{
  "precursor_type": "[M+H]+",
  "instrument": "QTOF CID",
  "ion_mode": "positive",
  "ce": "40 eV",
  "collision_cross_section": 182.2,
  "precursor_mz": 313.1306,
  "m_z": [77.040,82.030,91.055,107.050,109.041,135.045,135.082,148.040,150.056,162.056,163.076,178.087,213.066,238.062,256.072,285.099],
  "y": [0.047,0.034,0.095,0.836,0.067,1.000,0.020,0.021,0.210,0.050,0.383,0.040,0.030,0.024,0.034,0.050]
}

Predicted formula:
C16H16N4O3
Can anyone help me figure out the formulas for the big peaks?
285.099 C14H13N4O3+, 163.076 C10H11O2+, 162.056 C9H8NO2+, 150.056 C8H8NO2+, 135.045 C8H7O2+, 107.050 C7H7O+, 91.055 C7H7+, 77.040 C6H5+
Motif-indicating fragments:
91.055 = benzyl/tropylium, 77.040 = phenyl
Give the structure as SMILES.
o1nc(C)c2c(NCc3ccc(C(=O)OCC)cc3)ncnc12
